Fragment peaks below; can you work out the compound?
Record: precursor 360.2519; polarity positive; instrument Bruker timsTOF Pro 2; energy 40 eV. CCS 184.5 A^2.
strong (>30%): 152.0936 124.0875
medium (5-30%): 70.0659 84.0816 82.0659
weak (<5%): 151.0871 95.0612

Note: [M+H]+ assumed; M = 360.2519 - 1.0073 = 359.2446 Da.
16 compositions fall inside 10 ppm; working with C18H29N7O (+3.5 ppm; RDBE 8).
Annotated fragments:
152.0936 C6H10N5+, loss of C12H20N2O
151.0871 C8H11N2O+, loss of C10H19N5
124.0875 C6H10N3+, loss of C12H20N4O
84.0816 C5H10N+, loss of C13H20N6O
82.0659 C5H8N+, loss of C13H22N6O
70.0659 C4H8N+, loss of C14H22N6O; pyrrolinium (proline/pyrrolidine immonium)
Possible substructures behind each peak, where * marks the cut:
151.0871 *Oc1ccnc(CN(C)C)c1
84.0816 *CN1CCC(*)C1
82.0659 *CN1CCC(*)C1
70.0659 *C1CCN(*)C1
The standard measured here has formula C18H29N7O and structure CN(C)Cc1cc(OC2CCN(Cc3nnnn3C(C)(C)C)C2)ccn1.
